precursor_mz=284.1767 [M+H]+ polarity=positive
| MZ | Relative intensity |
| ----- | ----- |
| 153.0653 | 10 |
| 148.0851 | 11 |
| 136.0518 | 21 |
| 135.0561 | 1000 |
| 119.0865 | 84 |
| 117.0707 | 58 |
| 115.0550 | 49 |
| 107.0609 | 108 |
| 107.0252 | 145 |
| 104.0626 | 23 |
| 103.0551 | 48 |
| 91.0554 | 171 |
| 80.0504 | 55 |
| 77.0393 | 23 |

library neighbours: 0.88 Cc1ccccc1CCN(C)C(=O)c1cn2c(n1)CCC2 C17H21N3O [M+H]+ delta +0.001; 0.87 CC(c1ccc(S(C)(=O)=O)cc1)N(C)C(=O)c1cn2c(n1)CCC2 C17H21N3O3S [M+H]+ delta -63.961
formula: C17H21N3O
fragments: 135.0561 C7H7N2O+, 107.0252 C5H3N2O+, 91.0554 C7H7+
rdbe: 9
smiles: Cc1ccccc1C(C)N(C)C(=O)c1cn2c(n1)CCC2
instrument: Bruker timsTOF Pro 2
collision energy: 60 eV
